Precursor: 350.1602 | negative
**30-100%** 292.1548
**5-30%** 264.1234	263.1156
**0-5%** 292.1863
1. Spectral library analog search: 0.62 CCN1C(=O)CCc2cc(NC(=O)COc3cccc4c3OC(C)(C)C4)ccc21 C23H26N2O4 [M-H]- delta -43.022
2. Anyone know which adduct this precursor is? [M-H]-
3. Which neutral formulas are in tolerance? C12H26FN7S2 (-0.1 ppm), C12H26N5O5P (+0.9 ppm), C18H25NO6 (-2.0 ppm), C14H21F4N5O (-2.1 ppm), C11H25N7O4S (-4.0 ppm); 17 CHNOPSFCl formulas within 5 ppm
4. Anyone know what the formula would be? C18H25NO6
5. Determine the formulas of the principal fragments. 292.1548 C16H22NO4-; 264.1234 C14H18NO4-; 263.1156 C14H17NO4-
6. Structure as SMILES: CCOc1cc(C(=O)N(C)CC2CCCCO2)ccc1OCC(=O)O
7. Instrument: Orbitrap ID-X
8. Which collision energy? NCE 30%
